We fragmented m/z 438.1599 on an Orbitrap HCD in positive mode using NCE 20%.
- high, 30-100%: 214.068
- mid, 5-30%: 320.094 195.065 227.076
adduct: [M]+
formula: C24H26N2O4S
rdbe: 13
smiles: COc1cc(C(=O)NCC(c2cccs2)N2CCc3ccccc32)cc(OC)c1OC
